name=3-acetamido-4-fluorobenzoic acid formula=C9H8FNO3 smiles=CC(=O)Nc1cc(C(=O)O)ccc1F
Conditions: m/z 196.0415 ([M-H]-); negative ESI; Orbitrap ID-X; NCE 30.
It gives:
peak_mz = [110.0408,132.0452,152.0514,176.0352]
RelativeIntensity = [42,57,100,3]
label = ["C6H5FN-","C8H6NO-","C8H7FNO-","C9H6NO3-"]
